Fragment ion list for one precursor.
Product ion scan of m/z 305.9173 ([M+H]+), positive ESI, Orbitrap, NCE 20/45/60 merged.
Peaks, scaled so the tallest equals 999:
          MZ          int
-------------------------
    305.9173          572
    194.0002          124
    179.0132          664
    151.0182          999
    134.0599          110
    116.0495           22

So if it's [M+H]+, the molecule itself is 305.9173 - 1.0073 = 304.9100 Da.
Allowing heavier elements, C9H5ClINO fits at -1.4 ppm (RDBE 7).
Fragments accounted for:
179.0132 C9H6ClNO+, loss of an iodine radical (I)
151.0182 C8H6ClN+, loss of CIO
Bond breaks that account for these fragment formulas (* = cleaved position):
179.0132 *c1cc(Cl)c2cccnc2c1O
Record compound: clioquinol [C9H5ClINO] Oc1c(I)cc(Cl)c2cccnc12
